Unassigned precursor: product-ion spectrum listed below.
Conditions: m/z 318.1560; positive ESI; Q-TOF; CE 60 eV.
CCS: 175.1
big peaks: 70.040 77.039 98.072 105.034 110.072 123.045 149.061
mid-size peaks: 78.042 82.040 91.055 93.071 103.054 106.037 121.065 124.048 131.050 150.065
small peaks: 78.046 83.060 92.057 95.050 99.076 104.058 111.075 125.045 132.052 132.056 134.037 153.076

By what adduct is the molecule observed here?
[M+H]+
What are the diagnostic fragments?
91.055 = benzyl/tropylium, 77.039 = phenyl
Composition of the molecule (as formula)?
C15H19N5O3
Sum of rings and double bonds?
9
Present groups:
urea; benzene ring
Structure, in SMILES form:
CCn1cnnc1CNC(=O)NCc1ccc2c(c1)OCCO2
